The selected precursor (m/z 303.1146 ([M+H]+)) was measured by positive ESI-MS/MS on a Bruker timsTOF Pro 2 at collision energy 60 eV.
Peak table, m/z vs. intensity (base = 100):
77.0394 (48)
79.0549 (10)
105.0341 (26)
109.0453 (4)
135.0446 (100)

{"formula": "C16H15FN2O3", "smiles": "c1c(CNC(=O)NCc2ccc(F)cc2)ccc2c1OCO2"}
